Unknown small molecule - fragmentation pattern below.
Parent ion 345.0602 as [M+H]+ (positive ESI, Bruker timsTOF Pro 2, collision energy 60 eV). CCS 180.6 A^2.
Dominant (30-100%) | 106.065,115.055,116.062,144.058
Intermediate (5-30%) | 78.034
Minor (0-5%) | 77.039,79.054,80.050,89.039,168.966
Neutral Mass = 344.0524
Precursor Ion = C17H18BrN2O+
Fragments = 144.058 C10H8O+, 116.062 C9H8+, 115.055 C9H7+, 106.065 C7H8N+, 78.034 C5H4N+
Diagnostic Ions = 77.039 = phenyl
Formula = C17H17BrN2O
Rdbe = 10
Groups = amide; benzene ring; pyridine; aryl bromide
Smiles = CC(NC(=O)C1CC1c1ccc(Br)cc1)c1ccccn1
